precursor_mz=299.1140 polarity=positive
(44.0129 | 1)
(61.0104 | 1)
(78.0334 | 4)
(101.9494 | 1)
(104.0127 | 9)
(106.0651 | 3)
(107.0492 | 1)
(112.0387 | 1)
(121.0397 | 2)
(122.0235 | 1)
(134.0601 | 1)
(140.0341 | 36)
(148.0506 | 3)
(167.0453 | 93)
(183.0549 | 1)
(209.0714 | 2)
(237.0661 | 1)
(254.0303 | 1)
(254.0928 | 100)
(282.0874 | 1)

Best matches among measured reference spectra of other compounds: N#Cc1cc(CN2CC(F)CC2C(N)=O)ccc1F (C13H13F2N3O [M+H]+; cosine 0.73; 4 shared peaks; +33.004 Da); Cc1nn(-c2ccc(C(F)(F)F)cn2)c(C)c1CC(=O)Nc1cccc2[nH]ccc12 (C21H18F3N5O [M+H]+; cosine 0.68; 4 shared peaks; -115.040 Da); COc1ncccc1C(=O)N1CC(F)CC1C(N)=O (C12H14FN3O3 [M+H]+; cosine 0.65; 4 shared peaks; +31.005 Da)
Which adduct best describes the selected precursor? [M+H]+
Possible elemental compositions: C15H14N4O3 (+0.4 ppm), C15H22O2S2 (+2.0 ppm), C12H21ClF2N2S (-5.0 ppm); 20 CHNOPSFCl formulas within 5 ppm
Which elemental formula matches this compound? C15H14N4O3
Top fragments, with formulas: 254.0928 C14H12N3O2+; 104.0127 C6H2NO+; 78.0334 C5H4N+
Detected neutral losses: CH3NO (formamide (or NH3 + CO)) to 254.0928
Which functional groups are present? amide, benzene ring, pyridine
Resolved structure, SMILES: NC(=O)c1cccc(C(=O)NC(C(N)=O)c2ccccc2)n1
Substance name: N2-[carbamoyl(phenyl)methyl]pyridine-2,6-dicarboxamide
MS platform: Orbitrap ID-X
Which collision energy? merged NCE 15/30/60
